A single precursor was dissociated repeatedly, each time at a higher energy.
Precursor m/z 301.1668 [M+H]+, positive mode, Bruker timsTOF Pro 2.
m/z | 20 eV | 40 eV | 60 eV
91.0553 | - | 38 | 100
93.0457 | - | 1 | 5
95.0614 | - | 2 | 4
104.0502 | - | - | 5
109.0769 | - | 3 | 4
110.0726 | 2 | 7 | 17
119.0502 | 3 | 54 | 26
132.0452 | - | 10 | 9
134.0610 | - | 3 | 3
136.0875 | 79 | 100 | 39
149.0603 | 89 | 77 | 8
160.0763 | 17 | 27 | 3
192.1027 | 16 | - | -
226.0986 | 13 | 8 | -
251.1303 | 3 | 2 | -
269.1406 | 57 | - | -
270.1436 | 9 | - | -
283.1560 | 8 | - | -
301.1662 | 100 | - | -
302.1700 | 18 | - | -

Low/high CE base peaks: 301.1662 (C16H21N4O2+) / 91.0553 (C7H7+).
Annotated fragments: 269.1406 C15H17N4O+, 226.0986 C13H12N3O+, 192.1027 C11H14NO2+, 160.0763 C10H10NO+, 149.0603 C9H9O2+, 136.0875 C7H10N3+, 119.0502 C8H7O+, 110.0726 C5H8N3+. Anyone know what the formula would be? C16H20N4O2. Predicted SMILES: COCc1ccccc1C(=O)NCCNc1ccc(C)nn1.
